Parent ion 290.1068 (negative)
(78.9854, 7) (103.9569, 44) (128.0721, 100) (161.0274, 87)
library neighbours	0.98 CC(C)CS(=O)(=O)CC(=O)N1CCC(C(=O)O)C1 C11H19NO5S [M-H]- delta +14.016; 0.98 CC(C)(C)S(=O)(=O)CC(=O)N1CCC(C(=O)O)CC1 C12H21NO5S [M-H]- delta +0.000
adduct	[M-H]-
formula	C12H21NO5S
fragments	161.0274 C6H9O3S-; 128.0721 C6H10NO2-; 103.9569 C2O3S-; 78.9854 CH3O2S-
rdbe	3
name	1-[2-(2-methylpropanesulfonyl)acetyl]piperidine-3-carboxylic acid
smiles	CC(C)CS(=O)(=O)CC(=O)N1CCCC(C(=O)O)C1
instrument	Bruker timsTOF Pro 2
collision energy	40 eV
ccs	164.2
